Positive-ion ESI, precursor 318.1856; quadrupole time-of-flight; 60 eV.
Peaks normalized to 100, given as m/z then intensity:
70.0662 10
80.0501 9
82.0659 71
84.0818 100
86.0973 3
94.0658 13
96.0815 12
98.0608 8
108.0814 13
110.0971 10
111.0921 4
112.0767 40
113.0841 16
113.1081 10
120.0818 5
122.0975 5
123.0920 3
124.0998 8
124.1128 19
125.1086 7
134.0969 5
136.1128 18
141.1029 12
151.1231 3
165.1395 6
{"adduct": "[M+H]+", "neutral_mass": "317.1773", "fragments": "112.0767 C6H10NO+; 84.0818 C5H10N+; 82.0659 C5H8N+", "diagnostic_ions": "84.0818 = tetrahydropyridinium (piperidine type)", "formula": "C14H27N3O3S", "rdbe": "3", "name": "N-methyl-N-{1'-methyl-2'-oxo-[1,3'-bipiperidin]-4-yl}ethane-1-sulfonamide", "smiles": "CCS(=O)(=O)N(C)C1CCN(C2CCCN(C)C2=O)CC1"}
